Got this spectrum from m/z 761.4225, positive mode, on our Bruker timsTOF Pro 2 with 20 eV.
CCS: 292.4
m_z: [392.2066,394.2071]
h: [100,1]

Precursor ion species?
[2M+Na]+
Exact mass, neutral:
369.2165
Neutral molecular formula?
C20H27N5O2
